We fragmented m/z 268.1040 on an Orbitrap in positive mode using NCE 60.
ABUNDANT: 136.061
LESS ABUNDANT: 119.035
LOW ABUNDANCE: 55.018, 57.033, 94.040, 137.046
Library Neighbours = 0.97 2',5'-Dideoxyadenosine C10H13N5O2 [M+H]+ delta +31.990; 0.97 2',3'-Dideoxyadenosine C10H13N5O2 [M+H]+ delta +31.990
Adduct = [M+H]+
Formula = C10H13N5O4
Diagnostic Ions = 136.061 = protonated adenine
Class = Nucleosides, nucleotides, and analogues > Purine nucleosides
Np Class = Carbohydrates > Nucleosides > Purine nucleos(t)ides
Smiles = Nc1ncnc2c1ncn2C1OC(CO)C(O)C1O
Reported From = Crocus sativus, Ophiocordyceps sinensis, among others
